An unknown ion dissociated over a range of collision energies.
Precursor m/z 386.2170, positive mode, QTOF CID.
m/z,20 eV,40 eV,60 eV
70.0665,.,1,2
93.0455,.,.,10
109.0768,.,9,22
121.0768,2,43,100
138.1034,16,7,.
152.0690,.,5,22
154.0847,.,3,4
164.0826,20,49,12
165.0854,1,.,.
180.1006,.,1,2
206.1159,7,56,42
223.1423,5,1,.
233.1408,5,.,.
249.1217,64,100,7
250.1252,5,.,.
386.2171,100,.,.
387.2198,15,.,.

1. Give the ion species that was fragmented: [M+H]+
2. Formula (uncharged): C18H26F3N5O
3. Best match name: 1-[2-(6-methylpyrazin-2-yl)ethyl]-3-{3-[4-(trifluoromethyl)piperidin-1-yl]cyclobutyl}urea
4. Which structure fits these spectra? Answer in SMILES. Cc1cncc(CCNC(=O)NC2CC(N3CCC(C(F)(F)F)CC3)C2)n1
